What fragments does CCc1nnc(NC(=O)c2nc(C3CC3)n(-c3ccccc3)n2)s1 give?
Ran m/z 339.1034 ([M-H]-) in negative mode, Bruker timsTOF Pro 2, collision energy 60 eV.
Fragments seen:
{92.0506, 87}; {117.0459, 123}; {117.0480, 77}; {184.0880, 1000} C11H10N3-
CCS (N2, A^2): 196.2
